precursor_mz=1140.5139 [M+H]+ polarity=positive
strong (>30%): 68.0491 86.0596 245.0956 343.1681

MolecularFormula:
C58H73N7O17
Class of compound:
Amino acids, peptides, and analogues
Please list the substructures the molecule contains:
amide, lactam, phenol, alcohol, benzene ring, pyrrolidine
Resolved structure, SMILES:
CCCCCOc1ccc(-c2ccc(-c3ccc(C(=O)NC4CC(O)C(O)NC(=O)C5C(O)C(C)CN5C(=O)C(C(C)O)NC(=O)C(C(O)C(O)c5ccc(O)cc5)NC(=O)C5CC(O)CN5C(=O)C(C(C)O)NC4=O)cc3)cc2)cc1
What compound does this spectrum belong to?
Anidulafungin
Which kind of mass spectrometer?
Orbitrap ID-X
Energy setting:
60% (normalized)
